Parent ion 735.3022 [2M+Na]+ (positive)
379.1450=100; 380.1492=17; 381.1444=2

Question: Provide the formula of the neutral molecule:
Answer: C20H24N2O2S
Question: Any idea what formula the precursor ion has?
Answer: C40H48N4NaO4S2+
Question: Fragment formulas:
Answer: 379.1450 C20H24N2NaO2S+
Question: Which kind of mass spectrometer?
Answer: Bruker timsTOF Pro 2
Question: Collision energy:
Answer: 60 eV
Question: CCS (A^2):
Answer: 270.4
